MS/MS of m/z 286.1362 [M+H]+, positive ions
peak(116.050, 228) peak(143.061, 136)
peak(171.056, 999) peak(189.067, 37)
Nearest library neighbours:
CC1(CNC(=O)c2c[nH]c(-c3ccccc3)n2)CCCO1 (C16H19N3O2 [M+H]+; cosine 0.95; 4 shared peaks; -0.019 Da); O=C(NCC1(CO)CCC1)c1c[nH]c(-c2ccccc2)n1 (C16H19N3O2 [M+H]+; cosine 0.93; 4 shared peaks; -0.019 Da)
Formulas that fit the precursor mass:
C10H24ClN3O2S (+4.0 ppm), C16H16FN3O (+4.1 ppm), C19H15N3 (+8.2 ppm), C11H16F5N3 (+8.7 ppm), C9H13F2N9 (+9.6 ppm); 20 CHNOPSFCl formulas within 10 ppm
Empirical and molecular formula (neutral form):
C16H16FN3O
Precursor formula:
C16H17FN3O+
Formula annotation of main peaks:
171.056 C10H7N2O+
Give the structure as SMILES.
O=C(c1c[nH]c(-c2ccccc2)n1)N1CC2C(CF)C2C1
Instrument:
Bruker timsTOF Pro 2
Energy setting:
40 eV
CCS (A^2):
171.6
